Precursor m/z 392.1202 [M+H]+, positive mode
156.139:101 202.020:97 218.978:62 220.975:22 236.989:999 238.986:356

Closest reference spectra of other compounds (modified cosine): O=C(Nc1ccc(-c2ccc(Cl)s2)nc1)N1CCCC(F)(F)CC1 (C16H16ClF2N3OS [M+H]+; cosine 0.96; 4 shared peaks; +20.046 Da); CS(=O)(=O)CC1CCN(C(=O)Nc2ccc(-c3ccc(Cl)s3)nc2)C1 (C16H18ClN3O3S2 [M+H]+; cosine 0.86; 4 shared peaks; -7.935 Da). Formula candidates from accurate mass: C14H25ClF2NO5P (+0.6 ppm), C19H22ClN3O2S (+2.0 ppm), C11H20F3N5O5S (-2.0 ppm), C17H13N9O3 (-3.1 ppm), C17H15F2N5O4 (+9.5 ppm); 142 CHNOPSFCl formulas within 10 ppm. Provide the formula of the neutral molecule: C19H22ClN3O2S. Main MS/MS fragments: 236.989 C10H6ClN2OS+, 218.978 C10H4ClN2S+, 156.139 C9H18NO+. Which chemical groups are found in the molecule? urea, pyridine, pyrrolidine, thiophene, aryl chloride. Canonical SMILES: c1ccc(NC(=O)N2CCC(C3CCOCC3)C2)c(-c2ccc(Cl)s2)n1. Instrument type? Bruker timsTOF Pro 2. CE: 40 eV. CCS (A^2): 196.6.
